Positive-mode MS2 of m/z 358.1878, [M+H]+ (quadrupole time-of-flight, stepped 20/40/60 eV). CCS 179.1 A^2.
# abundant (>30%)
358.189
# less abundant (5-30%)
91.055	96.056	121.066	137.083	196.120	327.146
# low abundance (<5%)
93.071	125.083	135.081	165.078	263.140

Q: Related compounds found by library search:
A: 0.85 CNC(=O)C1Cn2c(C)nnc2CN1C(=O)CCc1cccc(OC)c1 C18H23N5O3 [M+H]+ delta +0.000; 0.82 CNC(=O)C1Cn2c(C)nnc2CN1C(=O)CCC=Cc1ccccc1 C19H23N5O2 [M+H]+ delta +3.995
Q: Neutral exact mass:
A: 357.1801
Q: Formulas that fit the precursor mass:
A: C18H23N5O3 (+1.2 ppm), C13H26F3N5OS (-1.4 ppm), C16H25F2N5S (+1.8 ppm), C16H28N3O4P (-3.4 ppm), C17H27NO7 (+5.0 ppm); 45 CHNOPSFCl formulas within 10 ppm
Q: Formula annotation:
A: C18H23N5O3
Q: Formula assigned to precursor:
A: C18H24N5O3+
Q: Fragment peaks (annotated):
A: 196.120 C8H14N5O+, 121.066 C8H9O+, 91.055 C7H7+
Q: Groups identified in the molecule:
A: amide; methoxy; benzene ring
Q: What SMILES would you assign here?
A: CNC(=O)C1Cn2c(C)nnc2CN1C(=O)CCc1ccccc1OC
